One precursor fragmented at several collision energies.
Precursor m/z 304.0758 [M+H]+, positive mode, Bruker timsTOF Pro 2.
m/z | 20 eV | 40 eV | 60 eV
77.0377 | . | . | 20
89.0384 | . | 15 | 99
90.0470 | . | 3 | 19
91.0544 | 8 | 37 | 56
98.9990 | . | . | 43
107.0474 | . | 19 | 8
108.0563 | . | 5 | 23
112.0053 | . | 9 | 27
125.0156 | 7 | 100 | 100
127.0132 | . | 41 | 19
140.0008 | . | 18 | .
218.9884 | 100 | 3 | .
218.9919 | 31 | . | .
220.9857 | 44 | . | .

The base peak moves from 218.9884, C8H8ClO3S+, at the lowest energy to 125.0156, C7H6Cl+, at the highest.
1. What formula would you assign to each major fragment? 218.9884 C8H8ClO3S+; 140.0008 C7H5ClO+; 125.0156 C7H6Cl+; 107.0474 C7H7O+; 91.0544 C7H7+; 90.0470 C7H6+; 89.0384 C7H5+; 77.0377 C6H5+
2. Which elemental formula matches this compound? C13H18ClNO3S
3. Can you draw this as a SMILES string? COc1cc(C)c(Cl)cc1S(=O)(=O)NC1CCCC1
